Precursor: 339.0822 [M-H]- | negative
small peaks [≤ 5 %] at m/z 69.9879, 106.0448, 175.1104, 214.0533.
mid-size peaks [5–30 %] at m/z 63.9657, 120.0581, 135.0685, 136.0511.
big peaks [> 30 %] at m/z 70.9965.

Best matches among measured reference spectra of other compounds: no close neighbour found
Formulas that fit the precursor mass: C23H13FO2 (-1.4 ppm), C13H22FO5PS (-4.4 ppm), C10H12N8O6 (+4.4 ppm), C15H20N2O3S2 (-6.1 ppm), C18H19ClF2S (+9.0 ppm); 93 CHNOPSFCl formulas within 10 ppm
Identify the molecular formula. C15H20N2O3S2
Best-matching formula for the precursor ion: C15H19N2O3S2-
Top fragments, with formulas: 214.0533 C9H12NO3S-, 120.0581 C8H8O-
Resolved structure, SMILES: COc1cc(C)c(S(=O)(=O)NCc2sc(C)nc2C)cc1C
What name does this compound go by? N-[(2,4-dimethyl-1,3-thiazol-5-yl)methyl]-4-methoxy-2,5-dimethylbenzene-1-sulfonamide
Instrument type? Bruker timsTOF Pro 2
Which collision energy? 60 eV
CCS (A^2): 179.4
